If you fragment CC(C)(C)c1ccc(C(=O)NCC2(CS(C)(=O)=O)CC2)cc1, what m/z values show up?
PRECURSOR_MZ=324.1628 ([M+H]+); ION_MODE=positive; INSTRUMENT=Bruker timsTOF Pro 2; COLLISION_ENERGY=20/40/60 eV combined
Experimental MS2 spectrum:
Strong [> 30 %]: 161.097 | Medium [5–30 %]: 324.164, 146.073, 118.078, 105.070, 91.055 | Weak [≤ 5 %]: 133.102, 117.070
CCS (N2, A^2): 182.0
